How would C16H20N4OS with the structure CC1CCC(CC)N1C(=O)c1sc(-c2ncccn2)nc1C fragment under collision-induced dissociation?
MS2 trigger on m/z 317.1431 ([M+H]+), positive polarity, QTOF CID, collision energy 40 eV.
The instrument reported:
- Large, above 30% of base peak: 317.1439, 204.0235, 178.0444, 176.0285
- Medium, 5-30%: 221.0498, 206.0389, 204.0600, 140.1081, 112.1129, 106.0404, 97.1016
- Small, below 5%: 205.0663, 123.0018, 101.0060, 98.9904, 70.9955
